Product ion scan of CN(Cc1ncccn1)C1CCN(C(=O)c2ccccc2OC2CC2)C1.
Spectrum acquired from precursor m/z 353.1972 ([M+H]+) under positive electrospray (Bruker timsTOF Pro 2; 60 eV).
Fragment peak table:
<peak_mz>77.0396 79.0551 91.0549 103.0549 105.0341 105.0706 115.0548 133.0291</peak_mz>
<rel>0.63 0.17 0.36 0.16 0.42 0.56 1.00 0.64</rel>
CCS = 178.9
